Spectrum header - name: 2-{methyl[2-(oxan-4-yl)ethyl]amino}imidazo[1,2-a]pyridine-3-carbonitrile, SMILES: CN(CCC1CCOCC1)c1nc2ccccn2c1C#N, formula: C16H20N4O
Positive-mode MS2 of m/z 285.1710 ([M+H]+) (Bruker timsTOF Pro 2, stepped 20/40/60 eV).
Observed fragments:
285.172 : 999 C16H21N4O+ / 185.083 : 297 C10H9N4+ / 173.083 : 186 C9H9N4+ / 171.067 : 53 C9H7N4+ / 158.062 : 158 / 146.072 : 24 C8H8N3+ / 144.057 : 74 C8H6N3+ / 113.097 : 232 C7H13O+ / 95.086 : 38 C7H11+ / 78.035 : 37
